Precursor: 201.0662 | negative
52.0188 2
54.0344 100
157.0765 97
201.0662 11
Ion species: [M-H]-. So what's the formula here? C11H10N2O2. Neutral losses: CO2 (carbon dioxide) to 157.0765. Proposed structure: Cn1nc(-c2ccccc2)cc1C(=O)O. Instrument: Orbitrap ID-X. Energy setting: 20% (normalized).
